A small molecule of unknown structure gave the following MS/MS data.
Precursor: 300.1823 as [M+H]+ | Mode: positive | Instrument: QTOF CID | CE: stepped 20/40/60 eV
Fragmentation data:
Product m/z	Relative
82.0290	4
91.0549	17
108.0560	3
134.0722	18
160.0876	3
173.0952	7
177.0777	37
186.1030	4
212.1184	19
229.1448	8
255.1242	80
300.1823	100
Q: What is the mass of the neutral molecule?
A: 299.1746
Q: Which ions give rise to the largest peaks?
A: 255.1242 C14H15N4O+; 212.1184 C13H14N3+; 177.0777 C8H9N4O+
Q: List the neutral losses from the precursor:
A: C2H7N (dimethylamine or ethylamine) to 255.1242
Q: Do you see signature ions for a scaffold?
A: 91.0549 = benzyl/tropylium
Q: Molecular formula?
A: C16H21N5O
Q: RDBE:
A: 9
Q: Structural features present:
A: urea, benzene ring
Q: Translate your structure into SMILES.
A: CCNC(=O)NC1CCc2nnc(Cc3ccccc3)n2C1
